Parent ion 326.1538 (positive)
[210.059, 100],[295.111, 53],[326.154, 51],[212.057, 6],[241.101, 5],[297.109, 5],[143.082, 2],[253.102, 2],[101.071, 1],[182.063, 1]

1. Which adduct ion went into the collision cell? [M+H]+
2. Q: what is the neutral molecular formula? C15H23N3O3S
3. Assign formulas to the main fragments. 295.111 C14H19N2O3S+, 241.101 C11H17N2O2S+, 210.059 C10H12NO2S+
4. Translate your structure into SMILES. C(CC(=O)NC)N(C)C(=O)c1sc(C2CCCOC2)nc1C
5. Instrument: Bruker timsTOF Pro 2
6. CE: 20 eV
7. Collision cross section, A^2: 176.7
